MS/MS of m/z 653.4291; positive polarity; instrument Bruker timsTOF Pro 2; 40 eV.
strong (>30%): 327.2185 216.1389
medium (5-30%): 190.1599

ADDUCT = [2M+H]+
FORMULA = C19H26N4O
SMILES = C1CN(C(=O)NCCc2cn[nH]c2)CCC(C)(c2ccccc2)C1
